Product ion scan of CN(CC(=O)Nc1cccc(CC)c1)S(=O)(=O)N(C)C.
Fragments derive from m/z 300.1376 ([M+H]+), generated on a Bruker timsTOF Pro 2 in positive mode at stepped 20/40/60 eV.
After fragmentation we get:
mz = [77.0396, 79.0551, 103.0546, 105.0705, 108.0121, 120.0815, 133.0768, 134.0974, 148.0766, 151.0544, 227.0857, 255.0810]
intensity = [0.14, 0.10, 0.10, 0.19, 0.16, 0.34, 0.08, 0.18, 0.12, 0.11, 0.32, 1.00]
Ion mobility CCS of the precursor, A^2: 169.4
